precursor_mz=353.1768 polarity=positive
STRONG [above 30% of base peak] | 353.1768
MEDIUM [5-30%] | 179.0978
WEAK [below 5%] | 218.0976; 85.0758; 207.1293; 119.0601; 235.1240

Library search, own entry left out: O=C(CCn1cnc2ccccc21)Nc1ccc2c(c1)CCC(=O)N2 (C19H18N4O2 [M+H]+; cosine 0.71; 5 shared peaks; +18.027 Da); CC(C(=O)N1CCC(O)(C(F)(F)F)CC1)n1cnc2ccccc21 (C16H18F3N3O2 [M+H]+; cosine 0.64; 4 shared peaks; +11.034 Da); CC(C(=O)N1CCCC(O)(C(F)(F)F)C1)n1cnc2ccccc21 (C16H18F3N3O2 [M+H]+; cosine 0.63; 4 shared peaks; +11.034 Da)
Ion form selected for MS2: [M+H]+
Exact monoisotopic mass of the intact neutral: 352.1699
Possible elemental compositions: C20H21FN4O (-1.2 ppm), C23H20N4 (+2.1 ppm), C14H26ClF5N2 (-2.7 ppm), C17H30F2OS2 (-3.1 ppm), C17H27F3O2S (+3.2 ppm); 25 CHNOPSFCl formulas within 5 ppm
So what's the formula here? C20H21FN4O
Degrees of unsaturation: 12
Give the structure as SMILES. CC(C(=O)N1CCNC(c2cccc(F)c2)C1)n1cnc2ccccc21
Instrument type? Orbitrap ID-X
Collision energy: NCE 20
